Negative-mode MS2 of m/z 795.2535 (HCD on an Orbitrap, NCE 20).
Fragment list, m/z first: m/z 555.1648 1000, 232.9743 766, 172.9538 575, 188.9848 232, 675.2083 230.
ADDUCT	[M-H]-
FORMULA	C40H44O17
PRECURSOR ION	C40H43O17-
CLASS	Phenylpropanoids and polyketides > Stilbenes > Stilbene glycosides
SMILES	OCC1OC(c2c(O)cc(C3C(c4ccc(O)cc4)OC(c4ccc(O)cc4)C3c3cc(O)c(C4OC(CO)C(O)C(O)C4O)c(O)c3)cc2O)C(O)C(O)C1O
NAME	challenge-187
